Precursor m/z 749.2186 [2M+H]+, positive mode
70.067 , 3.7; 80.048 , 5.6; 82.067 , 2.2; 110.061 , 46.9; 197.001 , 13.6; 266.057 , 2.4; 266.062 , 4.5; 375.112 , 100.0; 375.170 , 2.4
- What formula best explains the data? C17H18N4O4S
- Fragment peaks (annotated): 375.112 C17H19N4O4S+; 197.001 C7H5N2O3S+; 110.061 C6H8NO+; 80.048 C5H6N+; 70.067 C4H8N+
- Key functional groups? sulfonamide; benzene ring; pyridine; pyrrolidine; imidazole
- Structure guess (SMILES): Cc1ccc(OC2CCN(S(=O)(=O)c3ccc4[nH]c(=O)[nH]c4c3)C2)cn1
- MS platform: Bruker timsTOF Pro 2
- Energy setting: 60 eV
- CCS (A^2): 259.4
